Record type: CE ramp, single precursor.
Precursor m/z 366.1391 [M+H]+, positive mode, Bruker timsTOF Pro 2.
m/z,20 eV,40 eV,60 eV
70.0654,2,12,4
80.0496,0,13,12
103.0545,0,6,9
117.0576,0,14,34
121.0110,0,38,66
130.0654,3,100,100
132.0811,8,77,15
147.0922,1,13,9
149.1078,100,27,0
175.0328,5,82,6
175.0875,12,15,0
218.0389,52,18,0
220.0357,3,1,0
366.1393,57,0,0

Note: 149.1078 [C9H13N2+] is the top peak at low CE, replaced by 130.0654 [C9H8N+] once the energy is high.
Fragments: 218.0389 C10H8N3OS+; 175.0875 C10H11N2O+; 175.0328 C9H7N2S+; 149.1078 C9H13N2+; 147.0922 C9H11N2+; 132.0811 C9H10N+; 130.0654 C9H8N+; 117.0576 C8H7N+
Formula: C19H19N5OS
Smiles: O=C(NCc1nnc(-c2ccccc2)s1)N1CCCC1c1ccncc1
